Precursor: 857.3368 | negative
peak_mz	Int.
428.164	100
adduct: [2M-H]-
formula: C22H27N3O4S
instrument: Bruker timsTOF Pro 2
collision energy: 60 eV
ccs: 283.0
